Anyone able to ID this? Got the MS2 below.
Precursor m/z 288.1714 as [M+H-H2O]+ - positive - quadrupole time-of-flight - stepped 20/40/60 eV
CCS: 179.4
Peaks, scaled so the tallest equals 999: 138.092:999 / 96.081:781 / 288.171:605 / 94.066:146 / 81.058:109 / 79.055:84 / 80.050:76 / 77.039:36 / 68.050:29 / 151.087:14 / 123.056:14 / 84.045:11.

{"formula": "C16H23N3O3", "smiles": "C(CO)N1CCN(CCCn2c(=O)oc3ccccc32)CC1"}
